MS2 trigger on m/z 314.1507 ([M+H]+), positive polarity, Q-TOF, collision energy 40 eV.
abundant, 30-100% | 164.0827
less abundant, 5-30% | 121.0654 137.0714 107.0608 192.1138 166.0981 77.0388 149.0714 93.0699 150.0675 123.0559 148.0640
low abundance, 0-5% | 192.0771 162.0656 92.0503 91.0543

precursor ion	C17H20N3O3+
diagnostic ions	77.0388 = phenyl
formula	C17H19N3O3
rdbe	10
groups	amide, benzene ring, pyrimidine
smiles	CC(Oc1ccccc1)C(=O)N1CCc2c(ncn(C)c2=O)C1
